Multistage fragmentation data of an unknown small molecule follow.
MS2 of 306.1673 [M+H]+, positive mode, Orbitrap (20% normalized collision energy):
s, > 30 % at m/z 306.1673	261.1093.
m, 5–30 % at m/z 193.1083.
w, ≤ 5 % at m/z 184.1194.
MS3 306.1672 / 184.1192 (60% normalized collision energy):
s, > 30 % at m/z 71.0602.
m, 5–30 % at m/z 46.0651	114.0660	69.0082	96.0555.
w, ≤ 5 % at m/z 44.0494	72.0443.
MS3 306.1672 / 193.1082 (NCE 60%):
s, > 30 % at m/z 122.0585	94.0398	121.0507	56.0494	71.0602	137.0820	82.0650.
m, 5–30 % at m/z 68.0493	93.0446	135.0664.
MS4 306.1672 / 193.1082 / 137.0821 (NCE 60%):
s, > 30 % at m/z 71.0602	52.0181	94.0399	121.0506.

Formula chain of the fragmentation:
C13H20N7O2+, minus C6H6N2O gives C7H14N5O+
formula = C13H19N7O2
smiles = CCOc1ccc(Oc2nc(N(C)C)nc(N(C)C)n2)nn1
name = N-{4-(dimethylamino)-6-[(6-ethoxy-3-pyridazinyl)oxy]-1,3,5-triazin-2-yl}-N,N-dimethylamine
